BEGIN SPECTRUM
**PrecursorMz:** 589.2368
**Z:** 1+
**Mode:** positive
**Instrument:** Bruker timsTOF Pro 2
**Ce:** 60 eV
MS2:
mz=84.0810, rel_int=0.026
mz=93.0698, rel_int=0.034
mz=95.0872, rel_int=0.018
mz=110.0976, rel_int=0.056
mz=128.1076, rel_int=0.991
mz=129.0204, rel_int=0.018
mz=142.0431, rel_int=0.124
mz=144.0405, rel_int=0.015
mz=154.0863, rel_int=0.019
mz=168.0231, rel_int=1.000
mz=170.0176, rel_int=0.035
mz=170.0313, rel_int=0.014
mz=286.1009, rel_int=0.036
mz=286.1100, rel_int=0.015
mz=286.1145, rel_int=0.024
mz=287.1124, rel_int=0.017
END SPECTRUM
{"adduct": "[2M+H]+", "formula": "C13H18N4O2S", "precursor_ion": "C26H37N8O4S2+", "fragments": "168.0231 C6H6N3OS+, 142.0431 C5H8N3S+, 128.1076 C7H14NO+, 110.0976 C7H12N+, 93.0698 C7H9+", "smiles": "O=C(Nc1nnc(C2CC2)s1)NC1CC2CC(O)C1C2"}
